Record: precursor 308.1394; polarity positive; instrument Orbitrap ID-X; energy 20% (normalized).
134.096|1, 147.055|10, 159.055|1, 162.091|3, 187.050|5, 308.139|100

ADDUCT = [M+H]+
CANDIDATE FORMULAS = C18H17N3O2 (+0.2 ppm), C13H18ClN7 (+2.9 ppm), C12H23Cl2N5 (-3.0 ppm), C13H17F4N3O (+4.4 ppm), C7H20ClF2N7O2 (-4.5 ppm); 16 CHNOPSFCl formulas within 5 ppm
FORMULA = C18H17N3O2
RDBE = 12
SMILES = Cc1cc(C)cc(NC(=O)Cn2cnc3ccccc3c2=O)c1
NAME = N-(3,5-dimethylphenyl)-2-(4-oxo-3(4H)-quinazolinyl)acetamide
